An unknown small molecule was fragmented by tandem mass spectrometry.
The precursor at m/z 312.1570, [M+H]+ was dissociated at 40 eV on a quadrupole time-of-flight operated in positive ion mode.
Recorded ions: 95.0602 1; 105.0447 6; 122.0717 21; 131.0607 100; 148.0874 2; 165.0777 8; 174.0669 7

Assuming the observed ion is [M+H]+, M is 312.1570 - 1.0073 = 311.1497 Da.
Neutral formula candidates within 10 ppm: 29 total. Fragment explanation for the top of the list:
C15H17N7O +0.9 ppm, 100%
C12H18FN7O2 -2.8 ppm, 100%
C13H22N5O2P -4.5 ppm, 100%
Coverage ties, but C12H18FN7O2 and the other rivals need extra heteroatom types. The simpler C15H17N7O is right (+0.9 ppm; RDBE 11).
Fragment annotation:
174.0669 C9H8N3O+, loss of C6H10N4
165.0777 C7H9N4O+, loss of C8H9N3
131.0607 C8H7N2+, loss of C7H11N5O
122.0717 C6H8N3+, loss of C9H10N4O
105.0447 C6H5N2+, loss of C9H13N5O
Observed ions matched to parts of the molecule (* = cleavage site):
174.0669 *C(=O)NCc1cn2ccccc2n1
165.0777 *C(=O)NCCNc1ncccn1
131.0607 *Cc1cn2ccccc2n1
122.0717 *CCNc1ncccn1
Compound: 3-({imidazo[1,2-a]pyridin-2-yl}methyl)-1-{2-[(pyrimidin-2-yl)amino]ethyl}urea. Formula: C15H17N7O. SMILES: O=C(NCCNc1ncccn1)NCc1cn2ccccc2n1.
